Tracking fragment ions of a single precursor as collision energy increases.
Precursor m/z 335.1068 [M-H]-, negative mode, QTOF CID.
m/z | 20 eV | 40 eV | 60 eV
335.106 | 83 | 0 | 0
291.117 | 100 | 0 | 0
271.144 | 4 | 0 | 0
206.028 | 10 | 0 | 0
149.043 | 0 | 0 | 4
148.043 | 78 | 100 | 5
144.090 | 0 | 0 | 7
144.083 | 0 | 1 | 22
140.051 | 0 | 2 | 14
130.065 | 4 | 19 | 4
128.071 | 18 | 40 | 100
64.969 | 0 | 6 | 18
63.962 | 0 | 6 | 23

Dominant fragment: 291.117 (C15H19N2O2S-) at low energy, 128.071 (C6H10NO2-) at high energy.
Fragment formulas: 291.117 C15H19N2O2S-, 148.043 C5H10NO2S-, 144.083 C10H10N-, 130.065 C9H8N-, 128.071 C6H10NO2-, 64.969 HO2S-, 63.962 O2S-
Candidate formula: C16H20N2O4S
Predicted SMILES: Cc1cc(C#N)cc(C)c1CS(=O)(=O)N1CCCC(C(=O)O)C1
